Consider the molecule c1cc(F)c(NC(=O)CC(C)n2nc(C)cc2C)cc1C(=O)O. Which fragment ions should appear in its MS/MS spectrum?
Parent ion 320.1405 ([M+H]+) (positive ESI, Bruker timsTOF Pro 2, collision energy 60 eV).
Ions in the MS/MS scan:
MZ = 154.0302,138.0354,123.0921,110.0406,108.0247,106.0292,97.0766,69.0340
height = 0.44,0.13,0.35,0.16,0.16,0.29,1.00,0.13
label = C7H5FNO2+,C7H5FNO+,C7H11N2+,C6H5FN+,C6H3FN+,C6H4NO+,C5H9N2+,C4H5O+
CCS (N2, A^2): 177.8
